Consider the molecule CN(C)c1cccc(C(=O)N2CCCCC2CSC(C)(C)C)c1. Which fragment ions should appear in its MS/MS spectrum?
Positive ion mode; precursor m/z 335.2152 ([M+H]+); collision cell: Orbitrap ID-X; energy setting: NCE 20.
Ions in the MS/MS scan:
Dominant [above 30% of base peak] at m/z 148.076	245.165	279.153.
Intermediate [5-30%] at m/z 335.215.
Minor [below 5%] at m/z 279.188.
